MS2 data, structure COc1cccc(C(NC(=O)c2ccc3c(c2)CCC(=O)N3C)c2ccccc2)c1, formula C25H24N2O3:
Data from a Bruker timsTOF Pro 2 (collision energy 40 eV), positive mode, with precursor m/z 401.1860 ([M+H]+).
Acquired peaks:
m/z 154.0785 intensité 7 <C12H10+>, m/z 165.0706 intensité 24 <C13H9+>, m/z 166.0775 intensité 14 <C13H10+>, m/z 167.0848 intensité 8 <C13H11+>, m/z 169.1017 intensité 14 <C13H13+>, m/z 179.0858 intensité 7 <C14H11+>, m/z 182.0732 intensité 41 <C13H10O+>, m/z 197.0967 intensité 100 <C14H13O+>
CCS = 207.6
